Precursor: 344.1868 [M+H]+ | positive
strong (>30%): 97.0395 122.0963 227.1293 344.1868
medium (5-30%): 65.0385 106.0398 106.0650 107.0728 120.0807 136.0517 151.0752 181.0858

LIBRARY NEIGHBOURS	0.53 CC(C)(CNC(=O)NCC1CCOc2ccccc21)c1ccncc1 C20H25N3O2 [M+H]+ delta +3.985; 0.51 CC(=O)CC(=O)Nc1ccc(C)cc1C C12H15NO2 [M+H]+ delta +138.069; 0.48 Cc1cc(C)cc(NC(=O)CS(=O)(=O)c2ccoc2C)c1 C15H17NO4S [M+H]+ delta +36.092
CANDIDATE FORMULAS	C21H21N5 (-0.5 ppm), C14H31Cl2N3O2 (+0.6 ppm), C11H27FN5O4P (+3.1 ppm); 19 CHNOPSFCl formulas within 5 ppm
FORMULA	C21H21N5
FRAGMENTS	122.0963 C8H12N+, 120.0807 C8H10N+, 107.0728 C7H9N+, 106.0650 C7H8N+
SMILES	N(C)(C)c1ccc(-c2nc3ncccn3c2Nc2ccc(C)cc2)cc1
INSTRUMENT	Orbitrap ID-X, MSn scans merged into one pseudo-MS2
COLLISION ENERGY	merged NCE 15/20/40/45/60
